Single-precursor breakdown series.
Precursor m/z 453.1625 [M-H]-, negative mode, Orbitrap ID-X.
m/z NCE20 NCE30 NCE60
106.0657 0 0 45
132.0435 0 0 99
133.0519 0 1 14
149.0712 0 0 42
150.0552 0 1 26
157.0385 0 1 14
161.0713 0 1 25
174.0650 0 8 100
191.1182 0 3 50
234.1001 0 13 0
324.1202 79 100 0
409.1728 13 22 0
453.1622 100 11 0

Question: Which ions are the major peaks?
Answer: 409.1728 C19H21N8O3-; 191.1182 C11H15N2O-; 161.0713 C9H9N2O-; 157.0385 C6H7NO4-; 132.0435 C5H8O4-; 106.0657 C7H8N-
Question: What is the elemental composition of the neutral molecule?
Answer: C20H22N8O5
Question: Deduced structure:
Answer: CN(Cc1cnc2nc(N)nc(N)c2n1)c1ccc(C(=O)NC(CCC(=O)O)C(=O)O)cc1
Question: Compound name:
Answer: methotrexate
